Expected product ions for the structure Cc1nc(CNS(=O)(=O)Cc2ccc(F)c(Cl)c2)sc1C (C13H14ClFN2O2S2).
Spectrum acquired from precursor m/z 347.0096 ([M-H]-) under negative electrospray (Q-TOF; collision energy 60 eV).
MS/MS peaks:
|| m/e || RelativeIntensity || Ion ||
|| 63.962 || 100 || O2S- ||
|| 112.021 || 70 ||  ||
|| 81.976 || 26 ||  ||
|| 78.035 || 12 ||  ||
|| 181.042 || 4 ||  ||
CCS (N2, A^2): 177.0
